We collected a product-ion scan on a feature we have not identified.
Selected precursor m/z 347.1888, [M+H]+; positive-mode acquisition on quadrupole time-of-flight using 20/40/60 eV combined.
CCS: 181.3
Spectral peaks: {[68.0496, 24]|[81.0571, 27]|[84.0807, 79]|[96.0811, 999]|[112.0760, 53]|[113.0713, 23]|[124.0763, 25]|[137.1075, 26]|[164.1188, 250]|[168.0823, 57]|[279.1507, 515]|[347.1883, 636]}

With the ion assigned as [M+H]+, the free molecule has mass 347.1888 - 1.0073 = 346.1815.
Of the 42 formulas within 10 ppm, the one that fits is C18H23FN4O2 (+2.9 ppm, RDBE 9).
Fragment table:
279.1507 C15H20FN2O2+, loss of C3H4N2
168.0823 C9H11FNO+, loss of C9H13N3O
164.1188 C9H14N3+, loss of C9H10FNO2
96.0811 C6H10N+, loss of C12H14FN3O2
84.0807 C5H10N+, loss of C13H14FN3O2
Bond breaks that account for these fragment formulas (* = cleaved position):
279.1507 *CC1CCCN1CC(=O)NCCOc1ccc(F)cc1
164.1188 *CN1CCCC1Cn1cccn1
96.0811 *CC1CCCN1C*
The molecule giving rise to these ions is O=C(CN1CCCC1Cn1cccn1)NCCOc1ccc(F)cc1 (C18H23FN4O2).
